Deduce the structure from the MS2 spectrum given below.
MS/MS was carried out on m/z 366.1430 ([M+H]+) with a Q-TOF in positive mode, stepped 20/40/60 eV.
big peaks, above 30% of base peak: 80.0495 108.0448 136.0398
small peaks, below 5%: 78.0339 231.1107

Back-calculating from [M+H]+, 366.1430 - 1.0073 yields a neutral mass of 365.1357 Da.
88 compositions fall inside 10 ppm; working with C18H18F3N3O2 (+1.7 ppm; RDBE 10).
Reading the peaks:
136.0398 C7H6NO2+, loss of C11H13F3N2
108.0448 C6H6NO+, loss of C12H13F3N2O
80.0495 C5H6N+, loss of C13H13F3N2O2
78.0339 C5H4N+, loss of C13H15F3N2O2
The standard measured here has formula C18H18F3N3O2 and structure O=C(Cn1ccccc1=O)N1CCN(c2cccc(C(F)(F)F)c2)CC1.
